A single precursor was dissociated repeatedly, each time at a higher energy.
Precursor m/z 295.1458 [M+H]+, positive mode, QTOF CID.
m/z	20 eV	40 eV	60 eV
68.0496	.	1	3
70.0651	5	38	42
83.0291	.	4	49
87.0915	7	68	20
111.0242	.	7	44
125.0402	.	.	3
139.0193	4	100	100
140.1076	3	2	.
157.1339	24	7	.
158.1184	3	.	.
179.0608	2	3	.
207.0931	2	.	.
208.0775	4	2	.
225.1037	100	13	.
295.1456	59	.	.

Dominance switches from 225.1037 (C11H14FN2O2+) to 139.0193 (C7H4FO2+) across the collision energy range.
FRAGMENTS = 225.1037 C11H14FN2O2+; 157.1339 C8H17N2O+; 139.0193 C7H4FO2+; 111.0242 C6H4FO+; 87.0915 C4H11N2+; 83.0291 C5H4F+; 70.0651 C4H8N+
FORMULA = C15H19FN2O3
SMILES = CC(C)C(=O)N1CCC(NC(=O)c2cc(F)ccc2O)C1
NAME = 5-fluoro-2-hydroxy-N-[1-(2-methylpropanoyl)pyrrolidin-3-yl]benzamide
